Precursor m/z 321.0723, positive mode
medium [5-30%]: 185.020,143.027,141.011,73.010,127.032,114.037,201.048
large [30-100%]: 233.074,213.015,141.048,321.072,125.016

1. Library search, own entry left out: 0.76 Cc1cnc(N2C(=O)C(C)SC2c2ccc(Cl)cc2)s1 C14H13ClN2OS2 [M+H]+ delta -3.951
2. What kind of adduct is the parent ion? [M+H]+
3. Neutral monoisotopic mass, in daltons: 320.0653
4. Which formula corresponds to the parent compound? C15H16N2O2S2
5. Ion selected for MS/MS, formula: C15H17N2O2S2+
6. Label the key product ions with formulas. 233.074 C12H13N2OS+, 213.015 C8H9N2OS2+, 141.048 C6H9N2S+
7. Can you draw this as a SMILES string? c1(N2C(=O)C(C)SC2c2ccccc2OC)ncc(C)s1
8. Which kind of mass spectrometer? Orbitrap ID-X
9. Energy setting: NCE 20/30/60 merged
